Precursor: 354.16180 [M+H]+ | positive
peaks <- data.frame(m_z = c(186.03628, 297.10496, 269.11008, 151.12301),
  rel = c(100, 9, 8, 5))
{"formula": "C17H21F2N3O3", "precursor_ion": "C17H22F2N3O3+", "smiles": "O=C(NC1CC1)C1CCCN(C(=O)c2cccnc2OCC(F)F)C1", "instrument": "Orbitrap ID-X", "collision_energy": "NCE 30%"}
